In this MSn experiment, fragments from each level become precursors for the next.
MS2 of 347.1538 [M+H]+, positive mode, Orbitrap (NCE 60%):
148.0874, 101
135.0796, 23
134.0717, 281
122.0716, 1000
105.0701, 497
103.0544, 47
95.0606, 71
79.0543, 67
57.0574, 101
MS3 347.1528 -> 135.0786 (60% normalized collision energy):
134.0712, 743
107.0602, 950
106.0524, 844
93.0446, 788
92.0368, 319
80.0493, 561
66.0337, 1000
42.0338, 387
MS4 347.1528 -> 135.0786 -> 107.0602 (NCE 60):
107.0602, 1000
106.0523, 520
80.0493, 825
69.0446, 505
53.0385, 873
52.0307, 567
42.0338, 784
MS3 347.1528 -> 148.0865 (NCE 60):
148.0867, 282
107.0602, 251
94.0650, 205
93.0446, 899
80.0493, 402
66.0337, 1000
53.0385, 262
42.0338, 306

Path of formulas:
C17H23N4O2S+ -(C10H14NO2S)-> C7H9N3+ -(CH2N)-> C6H7N2+
C17H23N4O2S+ -(C9H13NO2S)-> C8H10N3+
Formula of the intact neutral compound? C17H22N4O2S
Propose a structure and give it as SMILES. Cc1ccc(N2CC(N(C)S(=O)(=O)CCc3ccccc3)C2)nn1
